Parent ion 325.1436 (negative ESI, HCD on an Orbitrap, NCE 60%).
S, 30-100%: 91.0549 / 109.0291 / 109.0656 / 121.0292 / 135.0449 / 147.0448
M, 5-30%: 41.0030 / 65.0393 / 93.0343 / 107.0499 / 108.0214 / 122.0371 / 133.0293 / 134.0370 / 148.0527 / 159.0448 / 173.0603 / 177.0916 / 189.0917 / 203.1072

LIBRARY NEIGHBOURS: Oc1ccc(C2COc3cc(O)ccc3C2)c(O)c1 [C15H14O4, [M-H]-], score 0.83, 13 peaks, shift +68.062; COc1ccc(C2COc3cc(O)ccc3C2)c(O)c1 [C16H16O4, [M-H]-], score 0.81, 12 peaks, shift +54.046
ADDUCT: [M-H]-
FORMULA: C20H22O4
FRAGMENTS: 135.0449 C8H7O2-, 109.0291 C6H5O2-, 91.0549 C7H7-
SMILES: c1(O)cc(O)ccc1C1COc2c(ccc(O)c2CC=C(C)C)C1
NAME: Preglabridin
